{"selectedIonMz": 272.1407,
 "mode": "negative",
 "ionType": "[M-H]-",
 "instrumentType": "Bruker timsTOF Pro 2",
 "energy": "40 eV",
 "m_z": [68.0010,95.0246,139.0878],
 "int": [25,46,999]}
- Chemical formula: C15H19N3O2
- Total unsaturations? 8
- What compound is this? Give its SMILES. CCC(CC)C(=O)Nc1nonc1-c1ccc(C)cc1
- Name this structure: 2-ethyl-N-[4-(4-methylphenyl)-1,2,5-oxadiazol-3-yl]butanamide
